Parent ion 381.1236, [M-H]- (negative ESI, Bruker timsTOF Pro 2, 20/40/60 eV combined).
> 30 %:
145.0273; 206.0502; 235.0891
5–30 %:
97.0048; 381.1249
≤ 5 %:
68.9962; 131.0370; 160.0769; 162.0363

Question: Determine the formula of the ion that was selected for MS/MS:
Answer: C19H17F4N2O2-
Question: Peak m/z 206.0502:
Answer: C10H7FN2O2-
Question: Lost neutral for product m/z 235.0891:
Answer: C7H5F3
Question: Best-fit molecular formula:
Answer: C19H18F4N2O2
Question: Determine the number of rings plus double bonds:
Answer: 10
Question: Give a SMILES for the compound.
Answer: CCN(CC(=O)NCc1ccc(F)cc1)C(=O)c1ccccc1C(F)(F)F
